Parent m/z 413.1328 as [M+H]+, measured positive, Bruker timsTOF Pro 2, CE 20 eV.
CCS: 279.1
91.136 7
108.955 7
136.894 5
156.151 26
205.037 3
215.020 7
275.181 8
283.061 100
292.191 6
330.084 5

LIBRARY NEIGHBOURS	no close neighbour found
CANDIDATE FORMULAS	C12H25ClF3N4O4P (+0.3 ppm), C22H21FN2O3S (-0.4 ppm), C15H22F2N2O9 (-9.3 ppm), C17H21FN4O5S (+9.4 ppm); 211 CHNOPSFCl formulas within 10 ppm
FORMULA	C22H21FN2O3S
RDBE	13
SMILES	COCc1c(C(=O)N2CCNC(=O)C2c2ccccc2C)sc2cccc(F)c12
